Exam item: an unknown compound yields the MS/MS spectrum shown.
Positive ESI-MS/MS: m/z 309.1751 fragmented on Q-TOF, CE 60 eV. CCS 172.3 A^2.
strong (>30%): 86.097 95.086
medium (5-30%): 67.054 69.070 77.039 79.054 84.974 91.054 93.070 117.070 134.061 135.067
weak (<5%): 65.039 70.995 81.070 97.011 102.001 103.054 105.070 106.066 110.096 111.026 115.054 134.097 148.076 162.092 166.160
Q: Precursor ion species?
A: [M+H]+
Q: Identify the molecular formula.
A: C15H24N4OS
Q: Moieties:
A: amide; tertiary amine; piperidine
Q: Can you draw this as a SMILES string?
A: C1CCCCN1C1(CNC(=O)c2cnns2)CCCCC1
